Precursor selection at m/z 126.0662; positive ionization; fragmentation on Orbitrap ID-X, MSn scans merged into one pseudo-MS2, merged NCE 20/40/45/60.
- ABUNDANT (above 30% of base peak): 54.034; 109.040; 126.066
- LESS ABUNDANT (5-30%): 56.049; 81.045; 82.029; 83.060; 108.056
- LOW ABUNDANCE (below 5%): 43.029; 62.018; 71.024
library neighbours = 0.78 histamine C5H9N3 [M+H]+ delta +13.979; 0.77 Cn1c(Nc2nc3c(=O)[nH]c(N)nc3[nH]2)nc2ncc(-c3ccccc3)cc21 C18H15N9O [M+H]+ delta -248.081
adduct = [M+H]+
formula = C5H7N3O
precursor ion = C5H8N3O+
class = Pyrimidines and pyrimidine derivatives
smiles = Cc1cnc(=O)[nH]c1N
name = 5-Methylcytosine
reported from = Luffa aegyptiaca, Luffa acutangula and 3 more
